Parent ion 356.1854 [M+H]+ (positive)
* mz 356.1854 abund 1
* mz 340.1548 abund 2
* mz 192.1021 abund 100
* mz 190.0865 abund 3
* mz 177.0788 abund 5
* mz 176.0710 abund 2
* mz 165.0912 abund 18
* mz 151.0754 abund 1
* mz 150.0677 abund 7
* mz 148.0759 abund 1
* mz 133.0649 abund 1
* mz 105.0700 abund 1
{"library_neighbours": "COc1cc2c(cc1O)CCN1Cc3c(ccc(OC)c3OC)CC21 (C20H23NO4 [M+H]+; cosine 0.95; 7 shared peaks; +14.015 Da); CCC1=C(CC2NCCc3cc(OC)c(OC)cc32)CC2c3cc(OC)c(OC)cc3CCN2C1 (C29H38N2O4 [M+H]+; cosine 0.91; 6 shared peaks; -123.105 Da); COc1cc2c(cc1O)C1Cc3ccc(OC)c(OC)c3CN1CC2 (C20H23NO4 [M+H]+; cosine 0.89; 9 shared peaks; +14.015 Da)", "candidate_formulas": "C11H23F2N7O4 (+0.5 ppm), C21H25NO4 (-0.7 ppm), C14H31ClN3O3P (-2.9 ppm), C12H24F3N7S (+4.3 ppm); 22 CHNOPSFCl formulas within 5 ppm", "formula": "C21H25NO4", "fragments": "192.1021 C11H14NO2+, 177.0788 C10H11NO2+, 165.0912 C10H13O2+, 150.0677 C9H10O2+", "class": "Alkaloids and derivatives / Protoberberine alkaloids and derivatives", "name": "Rotundine", "smiles": "COc1cc2c(cc1OC)C1Cc3ccc(OC)c(OC)c3CN1CC2", "main_family": "Papaveraceae", "instrument": "Orbitrap ID-X", "collision_energy": "NCE 45"}
